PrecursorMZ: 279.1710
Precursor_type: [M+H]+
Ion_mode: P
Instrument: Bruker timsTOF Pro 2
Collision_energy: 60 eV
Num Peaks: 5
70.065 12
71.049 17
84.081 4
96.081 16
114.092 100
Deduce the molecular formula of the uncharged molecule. C15H22N2O3. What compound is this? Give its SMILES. COc1ccccc1NC(=O)CCN1CCC(O)CC1. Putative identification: 3-(4-hydroxypiperidin-1-yl)-N-(2-methoxyphenyl)propanamide.
